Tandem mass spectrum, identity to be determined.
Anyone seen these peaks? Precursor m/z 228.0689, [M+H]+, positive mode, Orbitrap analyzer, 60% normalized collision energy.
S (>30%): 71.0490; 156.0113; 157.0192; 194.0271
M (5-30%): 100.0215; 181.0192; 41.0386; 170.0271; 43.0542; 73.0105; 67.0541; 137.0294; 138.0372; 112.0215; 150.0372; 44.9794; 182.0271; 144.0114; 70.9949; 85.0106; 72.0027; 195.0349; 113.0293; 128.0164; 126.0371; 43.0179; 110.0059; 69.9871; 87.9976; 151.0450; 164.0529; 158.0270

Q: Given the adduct [M+H]+, what is the neutral mass? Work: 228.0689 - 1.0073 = 227.0616 Da.
8 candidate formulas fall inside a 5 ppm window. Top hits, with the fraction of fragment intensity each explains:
C10H13NO3S 0.0 ppm, 100%
C8H7F2N5O -1.1 ppm, 57%
C5H14ClN5OS +3.8 ppm, 59%
C7H14FNO4S -5.0 ppm, 49%
For C10H13NO3S, m/z 137.0294 corresponds to C7H7NS+; C5H14ClN5OS offers no such fragment.
Given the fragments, C10H13NO3S is the most plausible formula (0.0 ppm; RDBE 5).
Here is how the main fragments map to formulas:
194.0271 C9H8NO2S+, loss of CH6O
181.0192 C8H7NO2S+, loss of C2H7O
170.0271 C7H8NO2S+, loss of C3H6O
157.0192 C6H7NO2S+, loss of C4H7O
156.0113 C6H6NO2S+, loss of C4H8O
100.0215 C4H6NS+, loss of C6H8O3
71.0490 C4H7O+, loss of C6H7NO2S
43.0542 C3H7+, loss of C7H7NO3S
41.0386 C3H5+, loss of C7H9NO3S
Suggested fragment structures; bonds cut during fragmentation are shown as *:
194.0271 *C(=O)c1sc(C2CCCOC2)nc1*
157.0192 *C(*)c1nc(C)c(C(=O)O)s1
156.0113 *C(*)c1nc(C)c(C(=O)O)s1
100.0215 *c1nc(C)c(*)s1
Pretty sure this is Cc1nc(C2CCCOC2)sc1C(=O)O - formula checks out as C10H13NO3S.
